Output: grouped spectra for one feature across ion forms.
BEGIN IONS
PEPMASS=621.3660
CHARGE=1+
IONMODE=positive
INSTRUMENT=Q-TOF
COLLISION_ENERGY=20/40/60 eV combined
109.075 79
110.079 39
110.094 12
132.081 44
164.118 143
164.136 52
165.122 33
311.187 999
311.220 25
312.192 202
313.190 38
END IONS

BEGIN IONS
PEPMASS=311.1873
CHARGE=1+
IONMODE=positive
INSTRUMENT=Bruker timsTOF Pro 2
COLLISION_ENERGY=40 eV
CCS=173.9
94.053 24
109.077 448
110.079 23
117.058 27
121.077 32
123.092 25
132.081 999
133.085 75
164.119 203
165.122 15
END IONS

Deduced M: 310.1794 from 621.3660 as [2M+H]+, 310.1800 from 311.1873 as [M+H]+.
- What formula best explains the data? C18H22N4O
- Which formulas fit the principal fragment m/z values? from the [M+H]+ precursor, 164.119 C9H14N3+, 132.081 C9H10N+, 121.077 C7H9N2+, 109.077 C6H9N2+
- Give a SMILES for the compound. CC(C(=O)N1CCc2ccccc21)N1CCc2c(ncn2C)C1
